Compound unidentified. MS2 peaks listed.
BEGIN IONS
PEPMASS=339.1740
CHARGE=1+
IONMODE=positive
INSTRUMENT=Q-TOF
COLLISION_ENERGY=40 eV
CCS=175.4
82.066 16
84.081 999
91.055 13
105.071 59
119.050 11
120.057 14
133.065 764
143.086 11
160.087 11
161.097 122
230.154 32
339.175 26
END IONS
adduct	[M+H]+
formula	C17H26N2O3S
smiles	CCNS(=O)(=O)C1CCN(CCCc2ccc3c(c2)CCO3)C1
name	1-[3-(2,3-dihydro-1-benzofuran-5-yl)propyl]-N-ethylpyrrolidine-3-sulfonamide
